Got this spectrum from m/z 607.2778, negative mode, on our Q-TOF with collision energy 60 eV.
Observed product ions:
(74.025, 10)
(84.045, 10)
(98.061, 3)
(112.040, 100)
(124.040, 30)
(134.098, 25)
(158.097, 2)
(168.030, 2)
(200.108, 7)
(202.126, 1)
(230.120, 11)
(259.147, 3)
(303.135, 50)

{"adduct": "[2M-H]-", "neutral_mass": "304.1423", "formula": "C16H20N2O4", "fragments": "303.135 C16H19N2O4-, 230.120 C14H16NO2-, 134.098 C9H12N-, 124.040 C6H6NO2-, 112.040 C5H6NO2-", "diagnostic_ions": "74.025 = glycinate", "smiles": "Cc1cc(C)c(N2CC(C(=O)NCC(=O)O)CC2=O)c(C)c1", "name": "2-{[5-oxo-1-(2,4,6-trimethylphenyl)pyrrolidin-3-yl]formamido}acetic acid"}
